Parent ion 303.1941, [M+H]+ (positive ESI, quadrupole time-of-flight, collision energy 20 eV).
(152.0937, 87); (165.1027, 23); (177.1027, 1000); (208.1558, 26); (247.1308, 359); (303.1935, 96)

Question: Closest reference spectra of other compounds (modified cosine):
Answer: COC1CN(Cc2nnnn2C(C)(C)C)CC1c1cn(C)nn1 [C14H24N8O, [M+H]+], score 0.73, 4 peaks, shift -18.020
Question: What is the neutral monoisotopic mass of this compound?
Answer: 302.1855
Question: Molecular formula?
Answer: C15H22N6O
Question: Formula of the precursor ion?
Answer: C15H23N6O+
Question: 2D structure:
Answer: CC(C)(C)n1nnnc1CN1CCC(Oc2cccnc2)C1
